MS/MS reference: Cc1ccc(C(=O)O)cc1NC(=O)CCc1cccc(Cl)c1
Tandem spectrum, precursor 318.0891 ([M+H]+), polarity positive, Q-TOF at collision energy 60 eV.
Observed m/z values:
77.040 (43), 79.055 (7), 89.040 (10), 91.055 (13), 93.058 (58), 103.055 (100), 106.066 (12), 108.081 (10), 125.016 (59), 139.031 (38), 165.071 (8), 194.096 (7)
Ion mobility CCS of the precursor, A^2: 174.4
